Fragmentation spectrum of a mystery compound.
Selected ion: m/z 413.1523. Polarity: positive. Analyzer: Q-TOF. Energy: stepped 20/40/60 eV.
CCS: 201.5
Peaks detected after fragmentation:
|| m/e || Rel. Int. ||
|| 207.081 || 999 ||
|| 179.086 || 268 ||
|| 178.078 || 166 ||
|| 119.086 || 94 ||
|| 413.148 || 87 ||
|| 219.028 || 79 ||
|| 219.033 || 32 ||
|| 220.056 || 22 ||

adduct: [M+H]+
formula: C22H24N2O4S
smiles: CS(=O)(=O)N1CCC(C(=O)NC(c2ccccc2)c2cc3ccccc3o2)CC1
